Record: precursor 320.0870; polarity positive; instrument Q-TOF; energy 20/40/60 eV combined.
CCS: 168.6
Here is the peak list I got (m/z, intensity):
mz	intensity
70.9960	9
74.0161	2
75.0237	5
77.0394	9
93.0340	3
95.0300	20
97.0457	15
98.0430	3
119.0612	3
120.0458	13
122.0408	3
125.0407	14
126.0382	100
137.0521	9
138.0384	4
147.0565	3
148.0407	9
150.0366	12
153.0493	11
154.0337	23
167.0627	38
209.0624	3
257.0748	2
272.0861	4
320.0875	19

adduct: [M+H]+
formula: C15H14FN3O2S
smiles: CCc1nc(Cc2nc(COc3ccccc3F)no2)cs1
